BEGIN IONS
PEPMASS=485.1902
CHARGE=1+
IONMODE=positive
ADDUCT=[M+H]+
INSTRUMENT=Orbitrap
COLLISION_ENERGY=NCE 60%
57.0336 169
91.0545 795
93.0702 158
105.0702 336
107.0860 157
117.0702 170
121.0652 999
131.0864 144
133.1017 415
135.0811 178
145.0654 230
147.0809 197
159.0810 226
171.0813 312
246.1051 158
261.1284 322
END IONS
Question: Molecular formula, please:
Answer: C25H31ClF2O5
Question: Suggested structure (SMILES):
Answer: CCC(=O)OC1(C(=O)CCl)C(C)CC2C3CC(F)C4=CC(=O)C=CC4(C)C3(F)C(O)CC21C
Question: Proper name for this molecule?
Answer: Halobetasol propionate
